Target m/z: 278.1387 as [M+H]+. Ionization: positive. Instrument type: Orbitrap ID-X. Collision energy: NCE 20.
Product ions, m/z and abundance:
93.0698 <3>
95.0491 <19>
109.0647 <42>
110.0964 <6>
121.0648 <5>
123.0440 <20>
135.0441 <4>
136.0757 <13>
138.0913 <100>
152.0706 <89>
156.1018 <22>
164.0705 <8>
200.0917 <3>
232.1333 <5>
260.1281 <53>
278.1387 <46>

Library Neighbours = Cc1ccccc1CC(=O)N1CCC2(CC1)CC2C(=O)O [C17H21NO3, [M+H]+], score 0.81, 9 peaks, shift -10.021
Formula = C15H19NO4
Groups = carboxylic acid, amide, piperidine, furan
Smiles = C1CN(C(=O)Cc2ccc(C)o2)CCC12CC2C(=O)O
